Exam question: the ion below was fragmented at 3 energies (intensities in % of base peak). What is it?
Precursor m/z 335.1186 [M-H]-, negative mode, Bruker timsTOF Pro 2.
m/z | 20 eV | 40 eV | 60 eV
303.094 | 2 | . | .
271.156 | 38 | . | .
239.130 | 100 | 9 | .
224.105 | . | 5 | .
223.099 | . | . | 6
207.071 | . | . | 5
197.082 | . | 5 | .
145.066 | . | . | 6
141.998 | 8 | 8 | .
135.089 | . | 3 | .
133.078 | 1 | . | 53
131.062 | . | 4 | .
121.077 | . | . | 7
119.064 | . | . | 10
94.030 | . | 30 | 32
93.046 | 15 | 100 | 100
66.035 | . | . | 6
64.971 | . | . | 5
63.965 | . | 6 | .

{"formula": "C15H20N4O3S", "smiles": "COC1CC(c2nc(C)c(C)[nH]2)N(S(=O)(=O)c2ccccn2)C1"}
